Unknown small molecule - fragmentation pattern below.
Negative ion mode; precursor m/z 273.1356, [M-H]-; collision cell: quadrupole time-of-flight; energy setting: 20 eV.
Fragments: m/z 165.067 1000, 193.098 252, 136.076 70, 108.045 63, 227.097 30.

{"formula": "C14H18N4O2", "groups": "amide; pyridine; imidazole", "smiles": "CCOc1nc(C)ccc1C(=O)N(C)Cc1c[nH]cn1"}
